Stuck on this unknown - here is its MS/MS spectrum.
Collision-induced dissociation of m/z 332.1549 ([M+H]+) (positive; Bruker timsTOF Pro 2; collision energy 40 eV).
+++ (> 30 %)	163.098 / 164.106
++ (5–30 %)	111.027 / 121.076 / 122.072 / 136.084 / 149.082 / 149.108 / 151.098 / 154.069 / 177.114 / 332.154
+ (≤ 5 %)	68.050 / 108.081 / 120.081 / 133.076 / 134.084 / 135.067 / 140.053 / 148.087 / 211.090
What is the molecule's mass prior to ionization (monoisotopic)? 331.1467
Parent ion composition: C16H22N5OS+
Assign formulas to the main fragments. 211.090 C10H15N2OS+; 177.114 C9H13N4+; 163.098 C8H11N4+; 151.098 C7H11N4+; 149.082 C7H9N4+; 122.072 C6H8N3+; 121.076 C7H9N2+; 111.027 C6H7S+
Going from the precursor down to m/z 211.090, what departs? C6H7N3
Molecular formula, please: C16H21N5OS
Please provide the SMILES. O=C(CN1CCn2c(nnc2C2CC2)C1)NCCc1ccsc1
